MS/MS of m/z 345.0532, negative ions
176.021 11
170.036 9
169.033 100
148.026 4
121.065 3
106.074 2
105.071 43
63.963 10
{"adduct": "[M-H]-", "formula": "C14H13F3N2O3S", "precursor_ion": "C14H12F3N2O3S-", "fragments": "169.033 C8H9O2S-, 105.071 C8H9-, 63.963 O2S-", "groups": "sulfonamide, benzene ring, pyridine, trifluoromethyl", "smiles": "Cc1ccc(C)c(S(=O)(=O)Nc2cc(C(F)(F)F)c[nH]c2=O)c1", "instrument": "Bruker timsTOF Pro 2", "collision_energy": "40 eV", "ccs": "166.9"}
